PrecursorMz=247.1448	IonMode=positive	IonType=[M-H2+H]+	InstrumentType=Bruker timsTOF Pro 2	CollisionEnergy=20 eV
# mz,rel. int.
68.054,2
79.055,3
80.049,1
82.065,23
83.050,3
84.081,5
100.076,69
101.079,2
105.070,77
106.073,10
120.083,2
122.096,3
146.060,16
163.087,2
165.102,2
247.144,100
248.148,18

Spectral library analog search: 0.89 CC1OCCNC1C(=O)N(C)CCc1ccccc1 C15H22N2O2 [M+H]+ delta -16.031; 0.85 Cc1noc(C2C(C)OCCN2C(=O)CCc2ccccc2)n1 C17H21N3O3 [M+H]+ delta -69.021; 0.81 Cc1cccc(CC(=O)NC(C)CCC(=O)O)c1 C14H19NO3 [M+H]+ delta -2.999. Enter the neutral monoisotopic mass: 248.1525. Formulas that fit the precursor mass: C7H20N8S (0.0 ppm), C14H20N2O2 (+2.8 ppm), C13H25ClO2 (-4.6 ppm), C9H21ClN6 (+6.3 ppm); 7 CHNOPSFCl formulas within 10 ppm. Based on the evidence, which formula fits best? C14H20N2O2. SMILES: COc1cccc(CC(=O)N2CCCC(N)C2)c1. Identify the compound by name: 1-(3-aminopiperidin-1-yl)-2-(3-methoxyphenyl)ethan-1-one.
